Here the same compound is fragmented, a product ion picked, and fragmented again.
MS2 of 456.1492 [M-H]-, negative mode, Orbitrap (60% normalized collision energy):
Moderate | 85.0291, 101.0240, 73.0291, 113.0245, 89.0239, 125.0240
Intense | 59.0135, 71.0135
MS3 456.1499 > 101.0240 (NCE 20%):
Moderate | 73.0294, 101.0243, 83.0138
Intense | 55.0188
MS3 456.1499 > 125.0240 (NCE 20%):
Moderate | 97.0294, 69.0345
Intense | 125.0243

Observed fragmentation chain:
C20H26NO11- -(C16H21NO8)-> C4H5O3-
C20H26NO11- -(C14H21NO8)-> C6H5O3-
Q: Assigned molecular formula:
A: C20H27NO11
Q: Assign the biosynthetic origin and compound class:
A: Amino acids and Peptides > Amino acid glycosides
Q: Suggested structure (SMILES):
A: c1ccccc1C(C#N)OC1OC(COC2OC(CO)C(O)C(O)C2O)C(O)C(O)C1O
